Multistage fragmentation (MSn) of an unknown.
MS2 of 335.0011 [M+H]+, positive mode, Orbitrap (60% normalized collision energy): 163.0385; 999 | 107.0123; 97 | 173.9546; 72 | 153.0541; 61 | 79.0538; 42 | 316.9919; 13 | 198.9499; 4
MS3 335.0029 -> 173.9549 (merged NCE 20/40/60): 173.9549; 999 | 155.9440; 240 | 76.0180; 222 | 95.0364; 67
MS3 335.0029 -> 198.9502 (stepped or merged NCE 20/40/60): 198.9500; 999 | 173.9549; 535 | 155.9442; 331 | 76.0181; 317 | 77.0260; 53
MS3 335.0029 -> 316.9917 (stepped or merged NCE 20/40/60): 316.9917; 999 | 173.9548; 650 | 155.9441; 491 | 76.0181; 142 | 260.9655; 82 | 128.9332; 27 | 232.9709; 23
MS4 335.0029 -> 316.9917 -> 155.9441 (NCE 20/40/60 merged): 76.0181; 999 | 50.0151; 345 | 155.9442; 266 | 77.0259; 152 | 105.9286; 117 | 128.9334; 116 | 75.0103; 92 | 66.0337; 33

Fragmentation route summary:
C14H12BrN2O3+ -(C8H8O2)-> C6H4BrN2O+
C14H12BrN2O3+ -(H2O)-> C14H10BrN2O2+ -(C9H7NO2)-> C5H3BrN+
Formula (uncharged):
C14H11BrN2O3
What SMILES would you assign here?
O=C(Nc1ccc(Br)cn1)c1ccc2c(c1)OCCO2
Annotated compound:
N-(5-bromopyridin-2-yl)-2,3-dihydro-1,4-benzodioxine-6-carboxamide
